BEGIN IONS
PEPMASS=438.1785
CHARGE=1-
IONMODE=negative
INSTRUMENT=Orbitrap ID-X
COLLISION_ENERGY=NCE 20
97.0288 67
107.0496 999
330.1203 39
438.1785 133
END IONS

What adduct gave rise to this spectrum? [M-H]-. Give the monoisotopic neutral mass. 439.1856. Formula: C22H25N5O5. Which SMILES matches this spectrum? Cc1ccccc1OCC(O)Cn1c(NCc2ccco2)nc2c1c(=O)n(C)c(=O)n2C.
